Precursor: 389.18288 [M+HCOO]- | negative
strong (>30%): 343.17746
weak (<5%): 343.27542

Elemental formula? C18H24N4O3. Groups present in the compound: amide; lactam; tertiary amine; benzene ring; piperidine. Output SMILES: C1CN(C)CCC1CCNC(=O)c1ccc2c(c1)NC(=O)CNC2=O. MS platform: Orbitrap ID-X. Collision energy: NCE 20.
